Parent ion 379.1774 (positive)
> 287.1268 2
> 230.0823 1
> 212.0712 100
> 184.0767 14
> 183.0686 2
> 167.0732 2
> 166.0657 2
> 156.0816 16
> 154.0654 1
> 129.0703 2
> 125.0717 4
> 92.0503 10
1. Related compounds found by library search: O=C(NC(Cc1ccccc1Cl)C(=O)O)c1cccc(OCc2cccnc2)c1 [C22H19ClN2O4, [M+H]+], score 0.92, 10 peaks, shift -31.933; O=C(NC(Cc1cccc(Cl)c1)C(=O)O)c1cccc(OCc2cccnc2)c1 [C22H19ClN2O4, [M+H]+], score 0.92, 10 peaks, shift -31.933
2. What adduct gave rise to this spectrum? [M+H]+
3. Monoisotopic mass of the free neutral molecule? 378.1692
4. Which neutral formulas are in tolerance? C16H25F3N4OS (0.0 ppm), C10H27FN6O6S (+1.2 ppm), C11H23FN10O2S (-2.4 ppm), C21H22N4O3 (+2.5 ppm); 85 CHNOPSFCl formulas within 10 ppm
5. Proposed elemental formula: C21H22N4O3
6. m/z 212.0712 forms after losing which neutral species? C8H13N3O
7. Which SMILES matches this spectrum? O=C(c1cccc(OCc2cccnc2)c1)N1CCOC(Cn2cccn2)C1
8. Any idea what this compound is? 2-[(1H-pyrazol-1-yl)methyl]-4-{3-[(pyridin-3-yl)methoxy]benzoyl}morpholine
9. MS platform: Bruker timsTOF Pro 2
10. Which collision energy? 40 eV
11. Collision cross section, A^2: 184.4
